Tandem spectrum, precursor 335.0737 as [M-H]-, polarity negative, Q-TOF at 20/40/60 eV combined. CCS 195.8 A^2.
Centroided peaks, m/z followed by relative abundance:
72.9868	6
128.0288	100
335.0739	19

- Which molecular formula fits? C15H17ClN4OS
- Can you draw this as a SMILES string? CCc1nnc(NC(=O)NC(c2ccc(Cl)cc2)C2CC2)s1
- Known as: 1-[(4-chlorophenyl)(cyclopropyl)methyl]-3-(5-ethyl-1,3,4-thiadiazol-2-yl)urea
